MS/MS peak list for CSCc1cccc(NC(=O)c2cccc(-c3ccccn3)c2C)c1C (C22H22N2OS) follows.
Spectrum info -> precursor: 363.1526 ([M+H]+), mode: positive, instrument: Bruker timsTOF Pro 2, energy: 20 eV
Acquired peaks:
315.150 100 C21H19N2O+
363.154 76 C22H23N2OS+
196.077 14 C13H10NO+
146.061 7 C9H8NO+
CCS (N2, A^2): 179.9
